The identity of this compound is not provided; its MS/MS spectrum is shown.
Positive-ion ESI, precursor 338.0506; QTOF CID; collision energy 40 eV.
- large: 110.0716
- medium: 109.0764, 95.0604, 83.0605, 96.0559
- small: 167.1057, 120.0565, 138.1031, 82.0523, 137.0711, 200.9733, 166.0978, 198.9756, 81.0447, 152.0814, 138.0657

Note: [M+H]+ assumed; M = 338.0506 - 1.0073 = 337.0433 Da.
Allowing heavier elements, C14H16BrN3O2 fits at +2.2 ppm (RDBE 8).
With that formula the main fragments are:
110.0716 C5H8N3+, loss of C9H9BrO2
96.0559 C4H6N3+, loss of C10H11BrO2
95.0604 C5H7N2+, loss of C9H10BrNO2
83.0605 C4H7N2+, loss of C10H10BrNO2
Bond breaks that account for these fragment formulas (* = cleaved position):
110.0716 *NCc1ccnn1C
96.0559 *NCc1ccnn1*
95.0604 *Cc1ccnn1C
83.0605 *c1ccnn1C
Everything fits CC(Oc1ccccc1Br)C(=O)NCc1ccnn1C, a C14H16BrN3O2 molecule.
